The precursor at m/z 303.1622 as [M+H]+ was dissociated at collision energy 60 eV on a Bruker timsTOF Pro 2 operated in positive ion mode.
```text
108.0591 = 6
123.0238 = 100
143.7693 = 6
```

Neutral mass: 302.1543. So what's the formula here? C16H19FN4O. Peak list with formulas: 123.0238 C7H4FO+. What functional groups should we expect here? amide, benzene ring, piperidine, aryl fluoride. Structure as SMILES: CCn1cnnc1C1CCN(C(=O)c2ccccc2F)CC1.
